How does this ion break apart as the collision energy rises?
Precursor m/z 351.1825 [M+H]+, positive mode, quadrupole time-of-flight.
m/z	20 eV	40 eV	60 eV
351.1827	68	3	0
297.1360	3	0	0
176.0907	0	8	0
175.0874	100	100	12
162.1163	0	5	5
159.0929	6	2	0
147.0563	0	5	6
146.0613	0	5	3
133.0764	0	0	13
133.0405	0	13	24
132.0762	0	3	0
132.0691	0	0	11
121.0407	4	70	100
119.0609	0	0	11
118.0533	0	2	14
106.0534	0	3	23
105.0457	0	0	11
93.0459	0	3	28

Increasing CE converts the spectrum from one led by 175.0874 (C10H11N2O+) to one led by 121.0407 (C6H5N2O+).
{"fragments": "175.0874 C10H11N2O+, 133.0764 C8H9N2+, 133.0405 C7H5N2O+, 132.0691 C8H8N2+, 121.0407 C6H5N2O+, 119.0609 C7H7N2+, 118.0533 C7H6N2+, 106.0534 C6H6N2+", "formula": "C20H22N4O2", "smiles": "O=C(NCCC1C(=O)Nc2ccccc21)c1ccc(NCC2CC2)nc1", "name": "6-[(cyclopropylmethyl)amino]-N-[2-(2-oxo-2,3-dihydro-1H-indol-3-yl)ethyl]pyridine-3-carboxamide"}
